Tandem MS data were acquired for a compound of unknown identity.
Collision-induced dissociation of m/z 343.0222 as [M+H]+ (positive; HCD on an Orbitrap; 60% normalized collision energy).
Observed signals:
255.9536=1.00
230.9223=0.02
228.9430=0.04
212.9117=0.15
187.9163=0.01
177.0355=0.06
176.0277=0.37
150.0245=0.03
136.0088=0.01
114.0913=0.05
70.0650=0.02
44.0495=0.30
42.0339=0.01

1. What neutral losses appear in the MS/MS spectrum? C4H9NO (morpholine) to 255.9536
2. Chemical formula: C12H15BrN4OS
3. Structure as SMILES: Brc1cc2ncnc(NCCN3CCOCC3)c2s1
